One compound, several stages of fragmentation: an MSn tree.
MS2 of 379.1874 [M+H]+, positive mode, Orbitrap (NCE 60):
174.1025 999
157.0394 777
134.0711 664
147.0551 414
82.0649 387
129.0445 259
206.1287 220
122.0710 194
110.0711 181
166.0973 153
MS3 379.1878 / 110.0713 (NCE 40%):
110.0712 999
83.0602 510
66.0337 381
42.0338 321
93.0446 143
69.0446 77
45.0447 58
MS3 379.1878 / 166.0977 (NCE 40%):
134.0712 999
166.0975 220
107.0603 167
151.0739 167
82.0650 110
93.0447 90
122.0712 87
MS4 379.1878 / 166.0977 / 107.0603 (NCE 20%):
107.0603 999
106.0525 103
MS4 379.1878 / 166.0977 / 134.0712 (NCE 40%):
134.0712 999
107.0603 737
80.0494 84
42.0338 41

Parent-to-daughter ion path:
C20H23N6O2+, minus C15H15N3O2 gives C5H8N3+
C20H23N6O2+, minus C12H11N3O gives C8H12N3O+, minus C2H5NO gives C6H7N2+
C20H23N6O2+, minus C12H11N3O gives C8H12N3O+, minus CH4O gives C7H8N3+
{"formula": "C20H22N6O2", "smiles": "COC1CC(CNC(=O)c2cnc3cnccc3c2)N(c2cc(C)ncn2)C1"}
